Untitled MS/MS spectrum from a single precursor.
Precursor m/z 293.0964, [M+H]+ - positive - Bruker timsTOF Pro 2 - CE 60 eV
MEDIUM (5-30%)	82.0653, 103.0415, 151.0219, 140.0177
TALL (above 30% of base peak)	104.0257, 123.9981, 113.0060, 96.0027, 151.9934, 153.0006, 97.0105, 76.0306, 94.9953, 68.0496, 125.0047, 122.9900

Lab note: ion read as [M+H]+, so M = 293.0964 - 1.0073 = 292.0891 Da.
Of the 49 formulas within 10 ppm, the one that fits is C14H16N2O3S (+3.3 ppm, RDBE 8).
With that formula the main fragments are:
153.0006 C7H5O2S+, loss of C7H12N2O
151.9934 C7H4O2S+, loss of C7H13N2O
123.9981 C6H4OS+, loss of C8H13N2O2
104.0257 C7H4O+, loss of C7H13N2O2S
96.0027 C5H4S+, loss of C9H13N2O3
Final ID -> Cc1noc(C)c1CNC(=O)c1ccc(S(C)=O)cc1 | C14H16N2O3S
